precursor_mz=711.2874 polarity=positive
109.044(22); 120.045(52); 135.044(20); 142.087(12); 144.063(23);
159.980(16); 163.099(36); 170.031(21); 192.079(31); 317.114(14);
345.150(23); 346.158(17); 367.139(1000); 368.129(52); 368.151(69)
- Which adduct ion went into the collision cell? [2M+Na]+
- Calc. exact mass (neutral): 344.1485
- Which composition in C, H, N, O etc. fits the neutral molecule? C17H20N4O4
- Product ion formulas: 120.045 C7H6NO+
- Can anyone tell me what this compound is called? 4-(1-ethyl-3-methyl-4-nitro-1H-pyrazole-5-carbonyl)-2,2-dimethyl-3,4-dihydro-2H-1,4-benzoxazine
- What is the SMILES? c1ccc2c(c1)OC(C)(C)CN2C(=O)c1c([N+](=O)[O-])c(C)nn1CC
- Instrument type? Bruker timsTOF Pro 2
- Energy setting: 60 eV
- CCS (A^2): 260.1
